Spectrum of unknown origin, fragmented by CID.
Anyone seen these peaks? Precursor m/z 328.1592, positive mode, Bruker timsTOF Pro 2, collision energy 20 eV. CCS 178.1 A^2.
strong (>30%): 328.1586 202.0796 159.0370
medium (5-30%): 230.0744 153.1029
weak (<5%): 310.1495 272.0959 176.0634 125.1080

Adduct [M+H]+ -> M = 328.1592 - 1.0073 = 327.1519 Da
Elemental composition C14H19F2N5O2 (+3.8 ppm, RDBE 7), picked from 34 formulas within 10 ppm.
Peak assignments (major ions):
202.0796 C8H10F2N3O+, loss of C6H10N2O
159.0370 C6H5F2N2O+, loss of C8H15N3O
Bond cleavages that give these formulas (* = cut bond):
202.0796 *C(C)NC(=O)c1cc(C(F)F)n(C)n1
159.0370 *C(=O)c1cc(C(F)F)n(C)n1
Output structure CC(NC(=O)c1cc(C(F)F)n(C)n1)c1nc(C(C)(C)C)no1, formula C14H19F2N5O2.
